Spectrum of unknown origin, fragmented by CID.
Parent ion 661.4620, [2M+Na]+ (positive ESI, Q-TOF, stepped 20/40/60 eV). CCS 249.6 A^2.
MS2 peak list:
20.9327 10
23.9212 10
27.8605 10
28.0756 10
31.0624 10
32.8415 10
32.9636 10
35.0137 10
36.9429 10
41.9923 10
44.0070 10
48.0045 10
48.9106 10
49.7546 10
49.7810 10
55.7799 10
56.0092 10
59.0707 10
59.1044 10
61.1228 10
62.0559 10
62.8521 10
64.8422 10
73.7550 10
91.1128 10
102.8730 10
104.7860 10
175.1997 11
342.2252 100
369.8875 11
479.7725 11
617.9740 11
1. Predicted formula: C17H29N5O
2. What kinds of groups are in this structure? tertiary amine, urea, piperazine, imidazole
3. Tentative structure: CCn1ccnc1CN1CCN(C(=O)NC2CCCCC2)CC1
4. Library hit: N-cyclohexyl-4-[(1-ethyl-1H-imidazol-2-yl)methyl]piperazine-1-carboxamide
